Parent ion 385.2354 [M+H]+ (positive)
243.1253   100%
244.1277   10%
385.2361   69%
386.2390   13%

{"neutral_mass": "384.2274", "formula": "C20H28N6O2", "fragments": "243.1253 C13H15N4O+", "smiles": "Cc1cc(C)nc(-n2cc(C(=O)N3CCC(CC(N)=O)CC3)c(C(C)C)n2)n1", "instrument": "Bruker timsTOF Pro 2", "collision_energy": "20 eV", "ccs": "199.4"}
